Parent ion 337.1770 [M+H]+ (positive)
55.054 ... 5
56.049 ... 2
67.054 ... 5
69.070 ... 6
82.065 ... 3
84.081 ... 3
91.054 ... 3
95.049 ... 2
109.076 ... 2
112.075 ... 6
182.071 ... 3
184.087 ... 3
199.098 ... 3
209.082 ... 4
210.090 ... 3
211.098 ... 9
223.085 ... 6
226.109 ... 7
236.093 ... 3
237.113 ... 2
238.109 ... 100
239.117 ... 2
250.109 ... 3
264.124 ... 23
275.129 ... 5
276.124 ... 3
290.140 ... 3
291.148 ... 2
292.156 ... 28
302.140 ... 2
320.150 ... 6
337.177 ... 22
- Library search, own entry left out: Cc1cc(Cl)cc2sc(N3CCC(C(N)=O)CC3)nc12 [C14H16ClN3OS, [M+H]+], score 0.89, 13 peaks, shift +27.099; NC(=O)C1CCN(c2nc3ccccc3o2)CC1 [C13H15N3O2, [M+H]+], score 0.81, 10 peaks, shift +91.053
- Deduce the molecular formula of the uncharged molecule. C18H20N6O
- Degrees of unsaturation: 12
- Structure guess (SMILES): Cc1ccccc1-n1ncc2c(N3CCC(C(N)=O)CC3)ncnc21
- Identity: 1-[1-(2-methylphenyl)-1H-pyrazolo[3,4-d]pyrimidin-4-yl]piperidine-4-carboxamide
- MS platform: Orbitrap ID-X
- Energy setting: NCE 60%
